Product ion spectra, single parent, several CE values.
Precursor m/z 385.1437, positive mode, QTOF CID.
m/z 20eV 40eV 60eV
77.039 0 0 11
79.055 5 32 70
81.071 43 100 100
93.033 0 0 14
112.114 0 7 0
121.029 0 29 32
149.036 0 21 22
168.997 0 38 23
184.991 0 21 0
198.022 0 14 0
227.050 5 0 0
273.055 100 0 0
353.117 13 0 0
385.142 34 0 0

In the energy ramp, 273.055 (C10H13N2O5S+) starts as the base peak and 81.071 (C6H9+) ends as it.
ADDUCT: [M+H]+
FRAGMENTS: 353.117 C16H21N2O5S+; 273.055 C10H13N2O5S+; 198.022 C8H8NO3S+; 184.991 C7H5O4S+; 168.997 C7H5O3S+; 121.029 C7H5O2+; 93.033 C6H5O+; 81.071 C6H9+
FORMULA: C17H24N2O6S
SMILES: COC1CCC(N(C)C(=O)CNS(=O)(=O)c2ccc(C(=O)O)cc2)CC1
